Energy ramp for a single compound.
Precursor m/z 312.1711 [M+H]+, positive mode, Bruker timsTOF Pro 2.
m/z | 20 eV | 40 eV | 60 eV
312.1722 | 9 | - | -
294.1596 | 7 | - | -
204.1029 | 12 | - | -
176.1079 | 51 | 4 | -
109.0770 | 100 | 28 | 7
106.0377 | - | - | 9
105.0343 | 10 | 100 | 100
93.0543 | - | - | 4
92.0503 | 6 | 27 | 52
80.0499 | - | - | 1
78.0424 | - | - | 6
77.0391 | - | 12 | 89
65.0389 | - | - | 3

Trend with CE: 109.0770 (C6H9N2+) dominant early, 105.0343 (C7H5O+) dominant late.
Assign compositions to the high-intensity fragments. 204.1029 C12H14NO2+, 176.1079 C11H14NO+, 109.0770 C6H9N2+, 105.0343 C7H5O+, 92.0503 C6H6N+, 77.0391 C6H5+. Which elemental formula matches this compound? C18H21N3O2. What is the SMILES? CC(C)C(NC(=O)c1ccccc1)C(=O)NCc1ccccn1.
